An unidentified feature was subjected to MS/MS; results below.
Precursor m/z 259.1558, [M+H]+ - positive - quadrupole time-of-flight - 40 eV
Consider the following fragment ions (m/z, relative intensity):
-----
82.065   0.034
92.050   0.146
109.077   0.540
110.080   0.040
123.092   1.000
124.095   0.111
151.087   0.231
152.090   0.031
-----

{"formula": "C14H18N4O", "name": "N-(4-methylpyridin-2-yl)-2-(1,3,5-trimethyl-1H-pyrazol-4-yl)acetamide", "smiles": "Cc1ccnc(NC(=O)Cc2c(C)nn(C)c2C)c1"}
